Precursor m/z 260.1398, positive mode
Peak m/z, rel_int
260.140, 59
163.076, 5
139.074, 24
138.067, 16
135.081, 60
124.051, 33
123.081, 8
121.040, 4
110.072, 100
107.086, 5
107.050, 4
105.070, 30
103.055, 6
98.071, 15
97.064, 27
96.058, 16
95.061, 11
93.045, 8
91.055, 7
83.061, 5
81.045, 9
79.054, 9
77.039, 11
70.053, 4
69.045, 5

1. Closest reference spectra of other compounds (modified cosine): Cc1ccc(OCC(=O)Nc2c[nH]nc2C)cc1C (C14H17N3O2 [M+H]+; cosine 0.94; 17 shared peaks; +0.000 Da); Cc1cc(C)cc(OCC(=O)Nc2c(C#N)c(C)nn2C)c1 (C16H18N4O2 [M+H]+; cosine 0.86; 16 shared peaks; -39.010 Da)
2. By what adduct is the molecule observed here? [M+H]+
3. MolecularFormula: C14H17N3O2
4. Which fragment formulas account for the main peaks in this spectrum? 135.081 C9H11O+, 124.051 C5H6N3O+, 110.072 C5H8N3+, 105.070 C8H9+, 96.058 C4H6N3+
5. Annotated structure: Cc1cc(C)cc(OCC(=O)Nc2c[nH]nc2C)c1
6. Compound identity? 2-(3,5-dimethylphenoxy)-N-(3-methyl-1H-pyrazol-4-yl)acetamide
7. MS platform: Bruker timsTOF Pro 2
8. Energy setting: stepped 20/40/60 eV
9. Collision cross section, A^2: 172.3
